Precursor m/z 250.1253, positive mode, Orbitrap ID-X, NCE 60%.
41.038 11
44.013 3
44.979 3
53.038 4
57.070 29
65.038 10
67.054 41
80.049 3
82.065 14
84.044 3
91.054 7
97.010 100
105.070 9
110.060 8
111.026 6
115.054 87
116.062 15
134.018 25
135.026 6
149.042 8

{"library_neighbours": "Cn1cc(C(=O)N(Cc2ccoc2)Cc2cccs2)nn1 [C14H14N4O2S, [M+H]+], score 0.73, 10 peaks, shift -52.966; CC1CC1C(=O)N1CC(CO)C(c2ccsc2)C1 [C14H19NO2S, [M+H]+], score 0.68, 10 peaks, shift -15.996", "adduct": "[M+H]+", "candidate_formulas": "C11H17F2NO3 (+1.5 ppm), C14H19NOS (-2.9 ppm), C7H16FN7S (+3.3 ppm)", "formula": "C14H19NOS", "smiles": "CC(C)CNC(=O)C=CC=CCc1cccs1", "name": "(2E,4E)-N-Isobutyl-6-(2-thienyl)hexa-2,4-dienamide"}
